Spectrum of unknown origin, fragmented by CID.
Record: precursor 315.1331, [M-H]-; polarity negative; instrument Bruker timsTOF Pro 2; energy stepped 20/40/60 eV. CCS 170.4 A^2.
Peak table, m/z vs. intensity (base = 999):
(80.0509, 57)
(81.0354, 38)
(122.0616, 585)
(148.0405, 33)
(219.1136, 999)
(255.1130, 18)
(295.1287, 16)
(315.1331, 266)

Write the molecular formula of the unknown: C15H19F3N2O2. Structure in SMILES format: Cc1cc(C)c(C(=O)N(CCC(F)(F)F)CC2CC2)c(=O)[nH]1.
